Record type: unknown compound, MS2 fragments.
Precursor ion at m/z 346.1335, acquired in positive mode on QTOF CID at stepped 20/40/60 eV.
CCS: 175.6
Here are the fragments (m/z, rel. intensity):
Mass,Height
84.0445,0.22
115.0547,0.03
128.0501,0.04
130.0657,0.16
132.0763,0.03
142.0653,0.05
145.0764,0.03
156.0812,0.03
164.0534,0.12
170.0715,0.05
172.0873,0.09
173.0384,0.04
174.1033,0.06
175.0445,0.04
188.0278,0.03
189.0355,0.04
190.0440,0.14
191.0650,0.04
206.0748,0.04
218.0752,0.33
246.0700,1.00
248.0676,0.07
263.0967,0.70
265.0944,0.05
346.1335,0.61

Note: [M+H]+ assumed; M = 346.1335 - 1.0073 = 345.1262 Da.
Elemental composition C16H19N5O2S (+0.8 ppm, RDBE 10), picked from 65 formulas within 10 ppm.
Interpreting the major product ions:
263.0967 C12H15N4OS+, loss of C4H5NO
246.0700 C12H12N3OS+, loss of C4H8N2O
218.0752 C11H12N3S+, loss of C5H8N2O2
190.0440 C9H8N3S+, loss of C7H12N2O2
84.0445 C4H6NO+, loss of C12H14N4OS
Pieces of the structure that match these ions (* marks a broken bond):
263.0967 *NC(=O)CSc1nncn1-c1ccccc1CC
246.0700 *C(=O)CSc1nncn1-c1ccccc1CC
218.0752 *CSc1nncn1-c1ccccc1CC
84.0445 *C1CNC(=O)C1
Result: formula C16H19N5O2S, SMILES CCc1ccccc1-n1cnnc1SCC(=O)NC1CNC(=O)C1
Because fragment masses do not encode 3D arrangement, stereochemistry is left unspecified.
